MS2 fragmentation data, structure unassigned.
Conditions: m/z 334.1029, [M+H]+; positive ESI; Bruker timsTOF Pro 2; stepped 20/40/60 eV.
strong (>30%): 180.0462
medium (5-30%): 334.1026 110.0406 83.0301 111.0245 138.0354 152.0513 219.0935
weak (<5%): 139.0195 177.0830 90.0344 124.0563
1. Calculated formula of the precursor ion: C16H17FN3O2S+
2. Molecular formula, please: C16H16FN3O2S
3. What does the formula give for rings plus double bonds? 10
4. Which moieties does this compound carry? amide, benzene ring, thiazole, aryl fluoride
5. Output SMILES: CC(=O)Nc1ccc(F)c(C(=O)N(c2nc(C)cs2)C2CC2)c1
